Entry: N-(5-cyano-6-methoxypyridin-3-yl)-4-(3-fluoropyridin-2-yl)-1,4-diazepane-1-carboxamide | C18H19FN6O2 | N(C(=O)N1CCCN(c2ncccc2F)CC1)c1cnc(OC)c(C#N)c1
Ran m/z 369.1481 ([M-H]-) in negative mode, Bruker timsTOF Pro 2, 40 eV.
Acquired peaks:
# peak_mz | Abund | Annotation
70.0651 | 35 | C4H8N-
111.0354 | 100 | C5H4FN2-
137.0520 | 35 | C7H6FN2-
159.0070 | 64 | 
160.0149 | 94 | C7H2N3O2-
174.0304 | 36 | C8H4N3O2-
174.1035 | 21 | C10H12N3-
194.1093 | 53 | C10H13FN3-
Collision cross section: 203.4
